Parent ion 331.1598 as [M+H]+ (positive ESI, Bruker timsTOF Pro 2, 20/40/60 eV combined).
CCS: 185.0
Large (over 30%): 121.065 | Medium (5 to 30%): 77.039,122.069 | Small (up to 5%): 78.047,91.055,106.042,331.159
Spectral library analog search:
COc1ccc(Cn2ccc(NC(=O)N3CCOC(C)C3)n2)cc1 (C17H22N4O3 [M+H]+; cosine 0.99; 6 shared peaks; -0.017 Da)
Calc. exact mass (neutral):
330.1514
Formula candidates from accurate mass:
C18H28Cl2O (+2.4 ppm), C17H22N4OS (+3.3 ppm), C11H25Cl2FN6 (+7.1 ppm); 45 CHNOPSFCl formulas within 10 ppm
Composition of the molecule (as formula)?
C17H22N4OS
Suggested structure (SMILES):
COc1ccc(CN2CCN(c3nnc(C4CC4)s3)CC2)cc1
